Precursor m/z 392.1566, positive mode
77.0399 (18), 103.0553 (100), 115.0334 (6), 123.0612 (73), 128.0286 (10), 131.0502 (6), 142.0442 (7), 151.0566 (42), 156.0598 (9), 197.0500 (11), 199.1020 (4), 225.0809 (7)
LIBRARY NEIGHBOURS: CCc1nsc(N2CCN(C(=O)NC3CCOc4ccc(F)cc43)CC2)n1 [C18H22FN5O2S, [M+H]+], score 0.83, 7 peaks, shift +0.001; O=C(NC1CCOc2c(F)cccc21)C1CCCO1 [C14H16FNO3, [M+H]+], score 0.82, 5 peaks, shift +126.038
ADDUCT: [M+H]+
FORMULA: C18H22FN5O2S
SMILES: Cc1nsc(N2CCCN(C(=O)NC3CCOc4c(F)cccc43)CC2)n1
INSTRUMENT: Bruker timsTOF Pro 2
COLLISION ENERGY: 60 eV
CCS: 183.4
